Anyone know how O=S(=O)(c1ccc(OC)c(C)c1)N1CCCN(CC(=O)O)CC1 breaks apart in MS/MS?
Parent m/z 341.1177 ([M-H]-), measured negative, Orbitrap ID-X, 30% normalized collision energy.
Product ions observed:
64.9697 [24] "HO2S-"
79.9568 [21] "O3S-"
170.0036 [125] "C7H6O3S-"
198.0222 [51] "C8H8NO3S-"
282.1038 [23] "C13H18N2O3S-"
297.1271 [999] "C14H21N2O3S-"
341.1172 [53] "C15H21N2O5S-"
